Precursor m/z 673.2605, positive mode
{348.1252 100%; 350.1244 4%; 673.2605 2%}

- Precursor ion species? [2M+Na]+
- Provide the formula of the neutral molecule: C16H23NO4S
- Which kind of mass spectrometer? Bruker timsTOF Pro 2
- Energy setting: 20 eV
- Collision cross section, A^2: 254.7
